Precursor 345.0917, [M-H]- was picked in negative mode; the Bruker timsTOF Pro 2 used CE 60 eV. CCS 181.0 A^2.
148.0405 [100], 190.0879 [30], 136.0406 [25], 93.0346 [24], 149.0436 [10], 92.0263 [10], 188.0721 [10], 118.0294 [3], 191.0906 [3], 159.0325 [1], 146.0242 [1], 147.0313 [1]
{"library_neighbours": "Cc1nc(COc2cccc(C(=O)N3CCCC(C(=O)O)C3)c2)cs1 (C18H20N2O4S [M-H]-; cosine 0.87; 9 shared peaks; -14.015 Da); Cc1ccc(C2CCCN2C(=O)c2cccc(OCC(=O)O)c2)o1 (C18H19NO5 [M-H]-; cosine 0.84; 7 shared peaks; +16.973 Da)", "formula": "C17H18N2O4S", "fragments": "190.0879 C11H12NO2-; 148.0405 C8H6NO2-; 136.0406 C7H6NO2-; 93.0346 C6H5O-; 92.0263 C6H4O-", "groups": "carboxylic acid; amide; benzene ring; pyrrolidine; thiazole", "smiles": "Cc1nc(COc2cccc(C(=O)N3CCC(C(=O)O)C3)c2)cs1"}
